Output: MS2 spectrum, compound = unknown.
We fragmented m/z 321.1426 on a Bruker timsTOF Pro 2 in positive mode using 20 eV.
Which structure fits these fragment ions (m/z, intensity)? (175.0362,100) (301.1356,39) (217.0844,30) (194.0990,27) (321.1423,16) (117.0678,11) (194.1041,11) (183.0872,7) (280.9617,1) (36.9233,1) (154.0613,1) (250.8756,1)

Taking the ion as [M+H]+, the neutral mass is 321.1426 - 1.0073 = 320.1353 Da.
47 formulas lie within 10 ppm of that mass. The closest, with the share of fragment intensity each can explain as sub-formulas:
C14H19F3N2O3 +1.7 ppm, 99%
C12H16N8O3 +2.5 ppm, 82%
C12H24N4O2S2 +3.9 ppm, 82%
C17H18F2N2O2 +5.3 ppm, 98%
C9H22F2N4O4S +7.3 ppm, 82%
Fragment-based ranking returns C14H19F3N2O3; error = +1.7 ppm, RDBE = 5.
Fragment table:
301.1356 C14H19F2N2O3+, loss of hydrogen fluoride (FH)
217.0844 C11H12F3O+, loss of C3H8N2O2
194.1041 C10H14N2O2+, loss of C4H6F3O
175.0362 C8H6F3O+, loss of C6H14N2O2
117.0678 C4H9N2O2+, loss of C10H11F3O
Proposed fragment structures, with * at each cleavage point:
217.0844 *Cc1ccc(OC(C)C)cc1C(F)(F)F
194.1041 *c1ccc(CNC(=O)NCCO)c(*)c1
175.0362 *Cc1ccc(O*)cc1C(F)(F)F
117.0678 *CNC(=O)NCCO
The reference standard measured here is 3-(2-hydroxyethyl)-1-{[4-(propan-2-yloxy)-2-(trifluoromethyl)phenyl]methyl}urea, C14H19F3N2O3, C(CO)NC(=O)NCc1ccc(OC(C)C)cc1C(F)(F)F.
